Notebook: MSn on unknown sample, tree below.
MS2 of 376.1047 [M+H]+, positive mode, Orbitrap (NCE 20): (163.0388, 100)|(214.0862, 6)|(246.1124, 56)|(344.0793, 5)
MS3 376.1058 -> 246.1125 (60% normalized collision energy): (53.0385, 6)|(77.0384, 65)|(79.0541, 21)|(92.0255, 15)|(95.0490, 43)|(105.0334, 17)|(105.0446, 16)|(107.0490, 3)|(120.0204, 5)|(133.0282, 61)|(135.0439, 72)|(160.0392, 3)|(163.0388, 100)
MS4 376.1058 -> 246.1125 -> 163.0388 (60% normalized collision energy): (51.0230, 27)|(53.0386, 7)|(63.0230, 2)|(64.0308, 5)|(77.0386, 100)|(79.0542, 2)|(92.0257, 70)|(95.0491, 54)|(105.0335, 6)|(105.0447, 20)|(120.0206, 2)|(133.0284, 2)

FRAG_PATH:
C18H19ClN3O4+ -(C4H3ClN2O)-> C14H16NO3+ -(C5H9N)-> C9H7O3+
1. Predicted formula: C18H18ClN3O4
2. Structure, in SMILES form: COC(=O)c1ccccc1C(=O)N1CCCC(Oc2ncc(Cl)cn2)C1
